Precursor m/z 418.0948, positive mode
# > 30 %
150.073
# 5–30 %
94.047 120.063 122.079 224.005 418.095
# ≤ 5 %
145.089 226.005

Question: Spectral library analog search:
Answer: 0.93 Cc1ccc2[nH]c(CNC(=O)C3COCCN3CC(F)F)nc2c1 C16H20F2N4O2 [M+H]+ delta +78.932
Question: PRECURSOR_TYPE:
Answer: [M+H]+
Question: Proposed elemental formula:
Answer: C17H22BrF2N3O2
Question: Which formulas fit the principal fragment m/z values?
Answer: 150.073 C6H10F2NO+, 145.089 C10H11N+, 122.079 C5H10F2N+, 120.063 C5H8F2N+, 94.047 C3H6F2N+
Question: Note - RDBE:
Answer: 7
Question: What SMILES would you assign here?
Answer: C(C(F)F)N1CCOCC1C(=O)NC1CCN(c2ccccc2Br)C1
Question: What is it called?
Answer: N-[1-(2-bromophenyl)pyrrolidin-3-yl]-4-(2,2-difluoroethyl)morpholine-3-carboxamide
Question: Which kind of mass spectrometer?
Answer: Bruker timsTOF Pro 2
Question: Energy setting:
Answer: 20/40/60 eV combined
Question: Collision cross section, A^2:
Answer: 182.8
